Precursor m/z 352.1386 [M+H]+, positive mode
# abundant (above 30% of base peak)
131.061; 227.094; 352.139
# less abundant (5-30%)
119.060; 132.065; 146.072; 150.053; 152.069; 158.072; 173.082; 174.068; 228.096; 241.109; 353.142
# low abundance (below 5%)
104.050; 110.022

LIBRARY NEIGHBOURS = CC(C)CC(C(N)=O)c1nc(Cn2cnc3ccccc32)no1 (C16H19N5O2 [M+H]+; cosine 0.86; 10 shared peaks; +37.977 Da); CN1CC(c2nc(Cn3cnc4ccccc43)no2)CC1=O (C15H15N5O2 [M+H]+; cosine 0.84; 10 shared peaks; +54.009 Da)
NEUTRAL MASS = 351.1307
FORMULA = C16H16F3N5O
FRAGMENTS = 227.094 C12H11N4O+; 152.069 C6H9F3N+; 131.061 C8H7N2+
RDBE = 10
SMILES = c1(Cn2cnc3ccccc32)noc(C2CCN(CC(F)(F)F)C2)n1
INSTRUMENT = Bruker timsTOF Pro 2
COLLISION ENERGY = 40 eV
CCS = 172.8
